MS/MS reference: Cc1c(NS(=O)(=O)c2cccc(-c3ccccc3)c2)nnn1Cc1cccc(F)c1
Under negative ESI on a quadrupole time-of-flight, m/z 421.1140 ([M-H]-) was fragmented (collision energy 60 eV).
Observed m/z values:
Abundant, over 30%: 153.0707 [C12H9-] 169.0666
Less abundant, 5 to 30%: 217.0325 [C12H9O2S-]
Low abundance, up to 5%: 63.9641 [O2S-]
Ion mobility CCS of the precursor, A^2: 202.3
